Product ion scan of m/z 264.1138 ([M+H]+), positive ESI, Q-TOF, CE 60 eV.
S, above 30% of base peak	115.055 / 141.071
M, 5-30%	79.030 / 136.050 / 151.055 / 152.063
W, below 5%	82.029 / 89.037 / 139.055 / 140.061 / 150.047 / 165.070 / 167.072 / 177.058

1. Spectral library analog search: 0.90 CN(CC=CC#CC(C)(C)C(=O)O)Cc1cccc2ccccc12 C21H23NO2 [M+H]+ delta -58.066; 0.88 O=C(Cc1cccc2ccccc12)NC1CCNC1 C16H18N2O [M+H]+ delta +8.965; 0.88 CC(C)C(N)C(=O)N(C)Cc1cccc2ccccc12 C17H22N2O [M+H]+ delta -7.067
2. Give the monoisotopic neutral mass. 263.1059
3. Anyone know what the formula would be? C16H13N3O
4. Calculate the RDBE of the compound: 12
5. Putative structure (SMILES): CNc1oc(Cc2cccc3ccccc23)nc1C#N
6. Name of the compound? 5-(methylamino)-2-[(naphthalen-1-yl)methyl]-1,3-oxazole-4-carbonitrile
